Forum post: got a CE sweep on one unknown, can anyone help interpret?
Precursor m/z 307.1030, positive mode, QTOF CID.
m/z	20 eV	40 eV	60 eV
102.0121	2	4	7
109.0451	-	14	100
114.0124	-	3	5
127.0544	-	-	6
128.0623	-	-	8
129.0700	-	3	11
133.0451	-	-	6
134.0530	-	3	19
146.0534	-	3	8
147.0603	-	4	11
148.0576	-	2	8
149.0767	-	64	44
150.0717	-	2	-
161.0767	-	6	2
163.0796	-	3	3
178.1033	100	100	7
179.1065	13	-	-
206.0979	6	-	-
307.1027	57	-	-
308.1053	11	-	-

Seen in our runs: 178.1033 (C11H13FN+) tops the low-energy scan, 109.0451 (C7H6F+) tops the high-energy scan.
ADDUCT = [M+H]+
FORMULA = C14H15FN4OS
SMILES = c1nnc(NC(=O)CN2CCc3cc(F)ccc3C2C)s1
